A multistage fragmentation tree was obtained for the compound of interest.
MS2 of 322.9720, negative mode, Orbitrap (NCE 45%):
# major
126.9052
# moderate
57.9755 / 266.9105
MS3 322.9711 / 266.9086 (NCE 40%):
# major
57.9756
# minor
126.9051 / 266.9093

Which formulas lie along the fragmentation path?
C9H12IN2OS-, minus C4H8 gives C5H4IN2OS-
adduct: [M-H]-
formula: C9H13IN2OS
smiles: n1c(SCCCC)[nH]c(C)c(I)c1=O
